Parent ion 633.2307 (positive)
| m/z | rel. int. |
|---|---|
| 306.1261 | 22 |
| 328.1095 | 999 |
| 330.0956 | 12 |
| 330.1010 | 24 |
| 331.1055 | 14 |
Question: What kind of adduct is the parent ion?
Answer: [2M+Na]+
Question: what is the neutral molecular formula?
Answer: C15H19N3O2S
Question: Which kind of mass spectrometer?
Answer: Bruker timsTOF Pro 2
Question: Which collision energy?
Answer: 20 eV
Question: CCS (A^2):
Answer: 239.9
